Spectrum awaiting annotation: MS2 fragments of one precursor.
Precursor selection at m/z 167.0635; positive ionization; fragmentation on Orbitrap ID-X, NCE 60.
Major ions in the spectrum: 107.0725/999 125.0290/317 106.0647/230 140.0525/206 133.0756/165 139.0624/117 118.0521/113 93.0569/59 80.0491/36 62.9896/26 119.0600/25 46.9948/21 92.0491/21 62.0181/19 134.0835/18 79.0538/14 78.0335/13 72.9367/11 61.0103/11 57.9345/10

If [M+H]+ is correct, the neutral compound is 167.0635 - 1.0073 = 166.0562 Da.
Considering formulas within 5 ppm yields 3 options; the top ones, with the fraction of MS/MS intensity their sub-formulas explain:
C7H12ClFO +0.9 ppm, 0%
C8H10N2S -1.5 ppm, 93%
C6H12FO2P +2.0 ppm, 0%
m/z 107.0725 unexplained by C7H12ClFO; explained by C8H10N2S as C7H9N+.
Highest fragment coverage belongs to C8H10N2S, which deviates by -1.5 ppm and has RDBE 5.
Assigned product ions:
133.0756 C8H9N2+, loss of hydrogen sulfide (H2S)
118.0521 C7H6N2+, loss of CH5S
107.0725 C7H9N+, loss of CH2NS
106.0647 C7H8N+, loss of CH3NS
93.0569 C6H7N+, loss of C2H4NS
Structural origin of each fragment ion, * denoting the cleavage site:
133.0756 *C(=N)c1ccnc(CC)c1
118.0521 *Cc1cc(C(*)=N)ccn1
107.0725 *c1ccnc(CC)c1
106.0647 *c1ccnc(CC)c1
The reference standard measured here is ethionamide, C8H10N2S, CCc1cc(C(=N)S)ccn1.
What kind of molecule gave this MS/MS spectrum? Pyridines and derivatives
